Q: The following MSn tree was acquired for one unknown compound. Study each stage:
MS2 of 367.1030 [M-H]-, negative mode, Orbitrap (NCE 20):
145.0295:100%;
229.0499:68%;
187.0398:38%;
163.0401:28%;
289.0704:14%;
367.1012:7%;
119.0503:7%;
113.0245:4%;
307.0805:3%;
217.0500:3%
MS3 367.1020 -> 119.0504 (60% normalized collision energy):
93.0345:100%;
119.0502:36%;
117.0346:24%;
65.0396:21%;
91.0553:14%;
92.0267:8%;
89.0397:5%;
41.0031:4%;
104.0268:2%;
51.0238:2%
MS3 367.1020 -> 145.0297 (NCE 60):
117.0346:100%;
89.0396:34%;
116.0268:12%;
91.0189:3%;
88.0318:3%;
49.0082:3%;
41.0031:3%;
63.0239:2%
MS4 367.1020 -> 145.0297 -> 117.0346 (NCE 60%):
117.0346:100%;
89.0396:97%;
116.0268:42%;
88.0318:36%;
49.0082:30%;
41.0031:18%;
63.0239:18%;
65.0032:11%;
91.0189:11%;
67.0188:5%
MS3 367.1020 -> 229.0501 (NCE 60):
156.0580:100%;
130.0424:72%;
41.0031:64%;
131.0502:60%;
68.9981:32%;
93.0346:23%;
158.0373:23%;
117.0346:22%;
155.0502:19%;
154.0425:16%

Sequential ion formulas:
C17H19O9- -(C9H12O8)-> C8H7O-
C17H19O9- -(C8H14O7)-> C9H5O2- -(CO)-> C8H5O-
C17H19O9- -(C4H10O5)-> C13H9O4-
1. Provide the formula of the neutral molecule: C17H20O9
2. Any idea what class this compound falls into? Cinnamic acids and derivatives / Hydroxycinnamic acids and derivatives
3. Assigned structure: CC(=O)OC1C(O)C(CO)OC(O)C1OC(=O)C=Cc1ccc(O)cc1
